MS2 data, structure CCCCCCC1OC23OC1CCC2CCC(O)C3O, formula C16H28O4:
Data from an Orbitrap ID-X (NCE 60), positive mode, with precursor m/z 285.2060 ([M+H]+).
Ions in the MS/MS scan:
- Major (over 30%): 57.0333 [C3H5O+] 93.0697 [C7H9+] 105.0697 [C8H9+] 119.0854 [C9H11+] 121.1011 [C9H13+]
- Moderate (5 to 30%): 43.0178 [C2H3O+] 55.0541 [C4H7+] 69.0697 [C5H9+] 79.0540 [C6H7+] 81.0696 [C6H9+] 91.0540 [C7H7+] 133.1012 [C10H13+]
